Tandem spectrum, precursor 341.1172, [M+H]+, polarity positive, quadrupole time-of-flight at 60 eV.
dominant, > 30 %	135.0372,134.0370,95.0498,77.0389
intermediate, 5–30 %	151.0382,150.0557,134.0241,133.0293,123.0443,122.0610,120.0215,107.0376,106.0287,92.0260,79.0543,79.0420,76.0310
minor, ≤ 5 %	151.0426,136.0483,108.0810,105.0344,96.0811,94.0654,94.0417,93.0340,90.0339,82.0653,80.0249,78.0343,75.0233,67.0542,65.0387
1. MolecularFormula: C15H20N2O5S
2. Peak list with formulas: 134.0370 C8H6O2+, 95.0498 C6H7O+, 77.0389 C6H5+
3. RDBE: 7
4. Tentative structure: COc1ccc(S(=O)(=O)N2CCC3(CCOC3)C2)cc1C(N)=O
